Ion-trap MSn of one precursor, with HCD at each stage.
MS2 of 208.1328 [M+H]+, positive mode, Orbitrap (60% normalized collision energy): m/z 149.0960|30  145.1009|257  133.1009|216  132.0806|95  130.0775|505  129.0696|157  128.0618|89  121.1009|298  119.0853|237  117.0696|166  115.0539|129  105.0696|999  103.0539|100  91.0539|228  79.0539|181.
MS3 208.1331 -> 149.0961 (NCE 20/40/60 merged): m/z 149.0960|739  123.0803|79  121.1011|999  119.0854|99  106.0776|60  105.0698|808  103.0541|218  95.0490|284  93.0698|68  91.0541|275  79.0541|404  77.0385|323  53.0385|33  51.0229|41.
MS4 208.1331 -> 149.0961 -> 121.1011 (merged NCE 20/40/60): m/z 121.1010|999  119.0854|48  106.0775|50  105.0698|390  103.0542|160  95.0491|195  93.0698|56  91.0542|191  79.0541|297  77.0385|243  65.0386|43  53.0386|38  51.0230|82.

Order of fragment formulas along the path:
C12H18NO2+ -(C2H5NO)-> C10H13O+ -(CO)-> C9H13+
Write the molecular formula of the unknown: C12H17NO2
Assigned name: 2-Amino-3-(2,4,6-trimethylphenyl)propanoic acid
Please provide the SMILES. Cc1cc(C)c(CC(N)C(=O)O)c(C)c1
Known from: Mus musculus
